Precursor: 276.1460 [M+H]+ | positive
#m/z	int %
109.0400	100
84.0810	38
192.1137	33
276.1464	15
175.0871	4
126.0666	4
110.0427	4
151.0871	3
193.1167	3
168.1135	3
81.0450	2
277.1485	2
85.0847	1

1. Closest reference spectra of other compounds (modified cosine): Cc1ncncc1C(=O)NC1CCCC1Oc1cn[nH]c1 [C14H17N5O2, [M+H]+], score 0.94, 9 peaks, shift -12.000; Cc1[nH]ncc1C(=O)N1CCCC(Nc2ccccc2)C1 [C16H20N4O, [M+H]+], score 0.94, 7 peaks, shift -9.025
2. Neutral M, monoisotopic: 275.1382
3. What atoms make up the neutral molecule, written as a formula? C13H17N5O2
4. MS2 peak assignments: 192.1137 C10H14N3O+, 175.0871 C10H11N2O+, 126.0666 C5H8N3O+, 109.0400 C5H5N2O+, 84.0810 C5H10N+
5. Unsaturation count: 8
6. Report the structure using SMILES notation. C1CC(NC(=O)c2n[nH]cc2C)C(Oc2cn[nH]c2)C1
7. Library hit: 4-methyl-N-[(1S,2R)-2-(1H-pyrazol-4-yloxy)cyclopentyl]-1H-pyrazole-3-carboxamide
8. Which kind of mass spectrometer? Bruker timsTOF Pro 2
9. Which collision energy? stepped 20/40/60 eV
10. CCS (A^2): 165.8
